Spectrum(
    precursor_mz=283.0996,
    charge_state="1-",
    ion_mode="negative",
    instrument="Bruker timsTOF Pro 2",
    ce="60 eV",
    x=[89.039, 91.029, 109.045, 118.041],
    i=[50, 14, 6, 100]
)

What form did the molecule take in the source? [M-H]-. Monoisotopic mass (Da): 284.1073. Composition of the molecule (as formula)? C15H13FN4O. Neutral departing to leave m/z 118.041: C9H8FNO. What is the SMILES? Cc1cccc(C(=O)NCc2nc3cccnc3[nH]2)c1F.
